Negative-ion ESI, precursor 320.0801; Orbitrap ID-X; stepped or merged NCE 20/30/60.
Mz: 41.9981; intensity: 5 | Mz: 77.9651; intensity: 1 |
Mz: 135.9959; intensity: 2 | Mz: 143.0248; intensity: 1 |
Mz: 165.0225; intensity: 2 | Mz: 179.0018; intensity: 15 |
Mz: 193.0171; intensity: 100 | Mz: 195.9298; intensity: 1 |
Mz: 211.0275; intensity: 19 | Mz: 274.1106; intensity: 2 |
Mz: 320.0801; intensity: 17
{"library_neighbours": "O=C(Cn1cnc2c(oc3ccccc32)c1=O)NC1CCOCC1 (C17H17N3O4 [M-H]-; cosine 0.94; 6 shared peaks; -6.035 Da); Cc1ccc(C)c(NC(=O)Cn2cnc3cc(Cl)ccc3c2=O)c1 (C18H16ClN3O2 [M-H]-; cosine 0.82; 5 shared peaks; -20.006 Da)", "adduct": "[M-H]-", "neutral_mass": "321.0880", "formula": "C15H16ClN3O3", "fragments": "193.0171 C9H6ClN2O-, 179.0018 C8H4ClN2O-, 41.9981 CNO-", "groups": "amide; benzene ring; pyrimidine; aryl chloride", "smiles": "C1CCOC1CNC(=O)Cn1cnc2cc(Cl)ccc2c1=O"}
